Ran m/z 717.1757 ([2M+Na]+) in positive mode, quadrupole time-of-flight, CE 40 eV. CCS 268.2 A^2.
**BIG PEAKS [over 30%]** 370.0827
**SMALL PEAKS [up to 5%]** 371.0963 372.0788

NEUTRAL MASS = 347.0924
FORMULA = C18H18ClNO4
